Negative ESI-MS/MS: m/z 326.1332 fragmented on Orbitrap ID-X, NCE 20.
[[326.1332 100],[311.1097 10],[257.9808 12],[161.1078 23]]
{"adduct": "[M-H]-", "formula": "C18H21N3OS", "precursor_ion": "C18H20N3OS-", "fragments": "311.1097 C17H17N3OS-, 161.1078 C10H13N2-", "smiles": "COc1ccc(NC(=S)N2CCN(c3ccccc3)CC2)cc1"}
